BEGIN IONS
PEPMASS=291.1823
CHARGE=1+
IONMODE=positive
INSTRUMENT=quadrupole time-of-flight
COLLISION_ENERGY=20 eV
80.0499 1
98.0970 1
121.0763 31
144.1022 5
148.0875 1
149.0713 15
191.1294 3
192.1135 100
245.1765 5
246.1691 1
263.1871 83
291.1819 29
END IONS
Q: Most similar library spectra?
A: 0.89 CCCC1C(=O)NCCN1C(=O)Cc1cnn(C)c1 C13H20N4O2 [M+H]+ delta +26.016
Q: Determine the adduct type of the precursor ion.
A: [M+H]+
Q: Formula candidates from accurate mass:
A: C8H22N10S (+0.2 ppm), C15H22N4O2 (+2.6 ppm), C13H27N2O3P (-3.1 ppm), C14H26O6 (+7.2 ppm), C8H19FN10O (+7.9 ppm); 12 CHNOPSFCl formulas within 10 ppm
Q: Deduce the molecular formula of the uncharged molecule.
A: C15H22N4O2
Q: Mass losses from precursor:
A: CO (carbon monoxide) to 263.1871
Q: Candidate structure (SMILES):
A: Cc1nc(C)c(C(=O)N2CCNC(=O)C2C(C)C)nc1C
